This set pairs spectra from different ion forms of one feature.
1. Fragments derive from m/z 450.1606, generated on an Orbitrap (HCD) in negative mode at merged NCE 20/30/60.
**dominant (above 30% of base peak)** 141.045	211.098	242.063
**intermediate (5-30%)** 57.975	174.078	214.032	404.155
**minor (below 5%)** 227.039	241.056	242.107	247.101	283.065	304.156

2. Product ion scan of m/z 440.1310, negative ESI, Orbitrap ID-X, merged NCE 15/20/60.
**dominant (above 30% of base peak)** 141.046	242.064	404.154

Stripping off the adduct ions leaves 405.1624 from 450.1606 as [M+HCOO]-, 405.1616 from 440.1310 as [M+Cl]-.
{"formula": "C22H23N5OS", "fragments": "from the [M+Cl]- precursor, 404.154 C22H22N5OS-", "smiles": "c1cccc2[nH]cc(-c3nnc(SCC(=O)NCCc4ccccc4)n3CC)c12"}
